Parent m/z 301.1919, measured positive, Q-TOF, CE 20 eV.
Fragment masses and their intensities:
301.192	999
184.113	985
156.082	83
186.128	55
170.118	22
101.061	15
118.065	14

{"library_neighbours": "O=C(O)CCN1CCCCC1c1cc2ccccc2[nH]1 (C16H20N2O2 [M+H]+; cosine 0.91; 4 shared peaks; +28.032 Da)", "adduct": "[M+H]+", "neutral_mass": "300.1838", "formula": "C18H24N2O2", "fragments": "186.128 C13H16N+; 184.113 C13H14N+; 156.082 C11H10N+", "smiles": "O=C(O)CCCCN1CCCCC1c1cc2ccccc2[nH]1"}
